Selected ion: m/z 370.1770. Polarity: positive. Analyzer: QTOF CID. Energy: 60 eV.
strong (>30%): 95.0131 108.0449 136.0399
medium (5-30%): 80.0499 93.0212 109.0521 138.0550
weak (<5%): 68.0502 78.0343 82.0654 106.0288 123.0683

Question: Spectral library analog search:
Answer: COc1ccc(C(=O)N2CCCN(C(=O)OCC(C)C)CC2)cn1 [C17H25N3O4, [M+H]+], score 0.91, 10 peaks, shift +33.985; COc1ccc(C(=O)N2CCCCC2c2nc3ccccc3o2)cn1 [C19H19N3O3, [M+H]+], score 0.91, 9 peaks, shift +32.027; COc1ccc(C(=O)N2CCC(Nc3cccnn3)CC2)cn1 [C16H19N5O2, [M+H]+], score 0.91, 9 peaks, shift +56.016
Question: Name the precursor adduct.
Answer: [M+H]+
Question: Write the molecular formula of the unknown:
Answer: C20H23N3O4
Question: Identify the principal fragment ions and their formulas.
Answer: 138.0550 C7H8NO2+; 136.0399 C7H6NO2+; 123.0683 C7H9NO+; 109.0521 C6H7NO+; 108.0449 C6H6NO+; 93.0212 C5H3NO+; 80.0499 C5H6N+; 78.0343 C5H4N+
Question: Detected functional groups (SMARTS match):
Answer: amide; methoxy; benzene ring; pyridine; piperidine
Question: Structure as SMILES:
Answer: COc1ccc(C(=O)N2CCC(C(=O)Nc3ccccc3OC)CC2)cn1
